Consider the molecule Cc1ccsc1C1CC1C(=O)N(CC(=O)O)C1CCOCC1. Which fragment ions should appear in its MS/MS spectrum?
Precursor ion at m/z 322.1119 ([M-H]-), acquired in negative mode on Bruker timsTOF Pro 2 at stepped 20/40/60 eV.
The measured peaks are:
strong (>30%): 97.0123 [C5H5S-] 163.0226 [C9H7OS-] 278.1230 [C15H20NO2S-] 322.1124 [C16H20NO4S-]
medium (5-30%): 135.0275 [C8H7S-] 137.0440 [C8H9S-] 194.0642 [C10H12NOS-] 250.1269 [C14H20NOS-]
weak (<5%): 70.9974 172.0442 193.0561 248.1102 [C14H18NOS-]
Ion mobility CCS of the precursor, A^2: 180.5
